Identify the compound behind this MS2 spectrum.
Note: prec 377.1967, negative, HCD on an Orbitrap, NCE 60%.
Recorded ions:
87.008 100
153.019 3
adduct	[M-H]-
neutral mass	378.2042
formula	C21H30O6
smiles	CCC1CC2C(C)=CC3CCCCC3C2(C)C2(OC(=O)C(C)(O)OC2=O)O1
